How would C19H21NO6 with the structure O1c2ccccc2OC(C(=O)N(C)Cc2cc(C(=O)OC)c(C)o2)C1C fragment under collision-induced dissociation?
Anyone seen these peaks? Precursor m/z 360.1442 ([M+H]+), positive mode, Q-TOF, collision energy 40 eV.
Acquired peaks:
High (30-100%): 121.0290 [C7H5O2+],153.0553 [C8H9O3+],149.0603 [C9H9O2+]. Low (0-5%): 109.0290 [C6H5O2+],93.0337 [C6H5O+],107.0498 [C7H7O+].
